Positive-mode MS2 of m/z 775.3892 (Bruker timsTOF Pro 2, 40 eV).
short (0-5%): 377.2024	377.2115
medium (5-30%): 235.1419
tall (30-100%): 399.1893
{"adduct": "[2M+Na]+", "formula": "C20H28N2O5", "smiles": "COc1ccc(C(NC(=O)C2CCCN(C(=O)C(C)(C)C)C2)C(=O)O)cc1"}
